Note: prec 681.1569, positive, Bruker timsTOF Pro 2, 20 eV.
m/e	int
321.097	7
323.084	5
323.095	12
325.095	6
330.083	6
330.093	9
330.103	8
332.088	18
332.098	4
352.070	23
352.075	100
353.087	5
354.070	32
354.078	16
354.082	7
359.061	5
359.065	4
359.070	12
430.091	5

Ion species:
[2M+Na]+
MolecularFormula:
C15H20ClNO3S
Give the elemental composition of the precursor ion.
C30H40Cl2N2NaO6S2+
